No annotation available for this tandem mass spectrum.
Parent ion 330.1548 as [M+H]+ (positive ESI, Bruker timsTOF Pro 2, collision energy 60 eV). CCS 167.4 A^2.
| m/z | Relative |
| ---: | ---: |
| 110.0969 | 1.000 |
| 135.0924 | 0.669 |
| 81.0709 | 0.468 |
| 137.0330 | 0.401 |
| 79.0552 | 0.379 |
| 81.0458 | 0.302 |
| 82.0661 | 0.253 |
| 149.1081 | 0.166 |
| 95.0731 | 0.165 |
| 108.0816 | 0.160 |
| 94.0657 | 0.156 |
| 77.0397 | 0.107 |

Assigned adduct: [M+H]+. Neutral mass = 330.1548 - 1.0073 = 329.1475 Da.
Got 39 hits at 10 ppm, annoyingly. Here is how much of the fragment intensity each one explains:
C14H18F3N5O +3.6 ppm, 100%
C16H19N5O3 -3.8 ppm, 100%
C12H23N7S2 +5.7 ppm, 100%
C11H19N7O5 +8.4 ppm, 100%
Candidates C14H18F3N5O and C16H19N5O3 share identical fragment coverage; final call C14H18F3N5O (+3.6 ppm, RDBE 7).
Subformula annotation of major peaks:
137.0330 C4H4F3N2+, loss of C10H15N3O
110.0969 C7H12N+, loss of C7H7F3N4O
94.0657 C6H8N+, loss of C8H11F3N4O
82.0661 C5H8N+, loss of C9H11F3N4O
81.0709 C6H9+, loss of C8H10F3N5O
Substructures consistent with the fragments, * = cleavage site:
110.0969 *CC1CCN(C*)CC1
82.0661 *C1CCN(*)CC1
Correct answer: FC(F)(F)Cc1noc(CN2CCC(Cn3cccn3)CC2)n1 with formula C14H18F3N5O
